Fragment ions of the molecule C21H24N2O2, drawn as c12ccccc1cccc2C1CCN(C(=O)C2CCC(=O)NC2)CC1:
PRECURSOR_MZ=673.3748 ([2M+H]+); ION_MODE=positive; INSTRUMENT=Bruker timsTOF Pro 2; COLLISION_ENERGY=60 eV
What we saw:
- large (above 30% of base peak): 212.143, 308.164, 337.192
- medium (5-30%): 98.059, 126.055, 128.070, 224.142, 266.154, 320.164
